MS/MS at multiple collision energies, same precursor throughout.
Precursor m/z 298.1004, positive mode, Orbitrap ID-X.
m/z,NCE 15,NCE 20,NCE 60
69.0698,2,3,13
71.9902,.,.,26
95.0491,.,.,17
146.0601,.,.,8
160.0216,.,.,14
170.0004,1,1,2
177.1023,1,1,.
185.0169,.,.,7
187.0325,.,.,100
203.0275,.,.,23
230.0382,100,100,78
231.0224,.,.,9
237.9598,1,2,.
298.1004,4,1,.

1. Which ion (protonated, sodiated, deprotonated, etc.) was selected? [M+H]+
2. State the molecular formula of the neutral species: C16H15N3OS
3. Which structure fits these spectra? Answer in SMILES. CC(C)=CCn1cnc2c(-c3ccccc3)nsc2c1=O
